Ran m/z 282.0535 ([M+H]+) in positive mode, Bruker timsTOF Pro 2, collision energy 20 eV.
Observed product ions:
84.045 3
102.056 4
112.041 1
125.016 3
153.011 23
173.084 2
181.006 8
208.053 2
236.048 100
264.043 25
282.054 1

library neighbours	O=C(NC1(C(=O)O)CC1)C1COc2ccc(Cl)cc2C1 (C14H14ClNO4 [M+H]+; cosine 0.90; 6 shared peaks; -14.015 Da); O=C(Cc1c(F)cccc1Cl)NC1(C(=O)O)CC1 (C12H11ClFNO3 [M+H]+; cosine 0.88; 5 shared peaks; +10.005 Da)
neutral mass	281.0455
formula	C13H12ClNO4
fragments	264.043 C13H11ClNO3+, 236.048 C12H11ClNO2+, 181.006 C9H6ClO2+, 153.011 C8H6ClO+, 125.016 C7H6Cl+, 102.056 C4H8NO2+, 84.045 C4H6NO+
neutral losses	H2O (water) to 264.043; CH2O2 (formic acid (or H2O + CO)) to 236.048
diagnostic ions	125.016 = chlorobenzyl
groups	carboxylic acid; amide; benzene ring; aryl chloride
smiles	C1CC1(NC(=O)C1Cc2cc(Cl)ccc2O1)C(=O)O
name	1-(5-chloro-2,3-dihydro-1-benzofuran-2-amido)cyclopropane-1-carboxylic acid
